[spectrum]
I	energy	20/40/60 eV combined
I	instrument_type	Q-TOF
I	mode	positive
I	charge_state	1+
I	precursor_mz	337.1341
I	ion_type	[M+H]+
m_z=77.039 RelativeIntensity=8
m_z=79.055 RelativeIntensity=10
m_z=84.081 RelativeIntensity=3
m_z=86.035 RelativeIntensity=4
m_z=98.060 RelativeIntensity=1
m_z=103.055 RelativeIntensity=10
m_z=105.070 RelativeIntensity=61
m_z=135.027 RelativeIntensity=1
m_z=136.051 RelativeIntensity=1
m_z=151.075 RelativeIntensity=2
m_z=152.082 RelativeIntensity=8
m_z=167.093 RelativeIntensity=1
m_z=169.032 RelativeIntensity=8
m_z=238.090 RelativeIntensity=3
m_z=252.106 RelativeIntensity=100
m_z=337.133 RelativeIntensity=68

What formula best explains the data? C15H20N4O3S. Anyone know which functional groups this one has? sulfonamide; benzene ring; piperidine. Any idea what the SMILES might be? CCc1ccccc1S(=O)(=O)N1CCCCC1c1nc(=O)[nH][nH]1.
